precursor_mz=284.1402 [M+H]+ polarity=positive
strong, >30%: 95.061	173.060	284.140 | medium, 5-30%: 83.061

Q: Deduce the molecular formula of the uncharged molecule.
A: C16H17N3O2
Q: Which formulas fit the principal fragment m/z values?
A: 173.060 C11H9O2+, 95.061 C5H7N2+, 83.061 C4H7N2+
Q: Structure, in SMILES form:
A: CCc1ccc2occ(C(=O)NCc3ccnn3C)c2c1
Q: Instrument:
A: Bruker timsTOF Pro 2
Q: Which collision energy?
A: 20 eV
Q: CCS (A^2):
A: 175.4
